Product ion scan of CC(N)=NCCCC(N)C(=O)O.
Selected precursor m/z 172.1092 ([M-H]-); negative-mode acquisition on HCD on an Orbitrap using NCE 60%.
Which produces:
Big peaks [>30%]	41.014 [CHN2-] / 57.045 [C2H5N2-]
Mid-size peaks [5-30%]	40.019 [C2H2N-] / 44.998 [CHO2-]
